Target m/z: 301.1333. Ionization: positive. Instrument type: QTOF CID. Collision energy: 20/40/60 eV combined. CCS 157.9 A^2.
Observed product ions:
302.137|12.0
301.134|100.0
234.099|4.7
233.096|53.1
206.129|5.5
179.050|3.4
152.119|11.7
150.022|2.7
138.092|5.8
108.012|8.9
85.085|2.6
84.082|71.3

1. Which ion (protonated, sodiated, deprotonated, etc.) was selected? [M+H]+
2. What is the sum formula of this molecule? C12H20N4O3S
3. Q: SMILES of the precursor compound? C1(n2cccn2)CCCN(C(=O)CCNS(C)(=O)=O)C1
4. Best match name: N-{3-oxo-3-[3-(1H-pyrazol-1-yl)piperidin-1-yl]propyl}methanesulfonamide
